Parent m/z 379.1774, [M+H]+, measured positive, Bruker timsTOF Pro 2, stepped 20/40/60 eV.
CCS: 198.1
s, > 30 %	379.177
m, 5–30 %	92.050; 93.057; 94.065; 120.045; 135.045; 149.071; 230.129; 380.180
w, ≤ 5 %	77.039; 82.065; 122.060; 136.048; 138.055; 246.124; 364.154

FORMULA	C21H22N4O3
SMILES	COc1ccccc1-c1nc(C2CCN(C(=O)c3ccnc(C)c3)CC2)no1
